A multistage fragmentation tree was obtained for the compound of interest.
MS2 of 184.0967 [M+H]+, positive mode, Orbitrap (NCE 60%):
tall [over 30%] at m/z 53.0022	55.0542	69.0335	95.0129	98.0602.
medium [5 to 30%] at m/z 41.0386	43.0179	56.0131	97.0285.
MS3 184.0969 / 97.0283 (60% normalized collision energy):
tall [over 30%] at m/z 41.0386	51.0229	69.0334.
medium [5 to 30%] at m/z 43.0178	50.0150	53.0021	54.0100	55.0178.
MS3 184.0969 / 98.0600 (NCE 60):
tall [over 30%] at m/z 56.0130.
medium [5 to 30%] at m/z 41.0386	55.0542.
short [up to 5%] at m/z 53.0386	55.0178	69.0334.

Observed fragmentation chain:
C9H14NO3+, minus C4H9NO gives C5H5O2+
C9H14NO3+, minus C4H6O2 gives C5H8NO+
Chemical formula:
C9H13NO3
Predicted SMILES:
C1(C(=O)O)(C(=O)N2CCCC2)CC1
Which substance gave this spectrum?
1-(pyrrolidine-1-carbonyl)cyclopropane-1-carboxylic acid
